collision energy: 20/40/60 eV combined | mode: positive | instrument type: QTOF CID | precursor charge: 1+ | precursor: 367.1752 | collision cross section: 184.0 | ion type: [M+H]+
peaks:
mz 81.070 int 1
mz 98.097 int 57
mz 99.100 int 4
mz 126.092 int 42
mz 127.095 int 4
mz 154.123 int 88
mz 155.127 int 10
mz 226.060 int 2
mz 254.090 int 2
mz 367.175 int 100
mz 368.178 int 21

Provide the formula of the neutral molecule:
C18H21F3N4O
Moieties:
lactam; benzene ring; pyrimidine; trifluoromethyl
Compound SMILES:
O=C1CCCCCN1CCCNc1nc(C(F)(F)F)nc2ccccc12
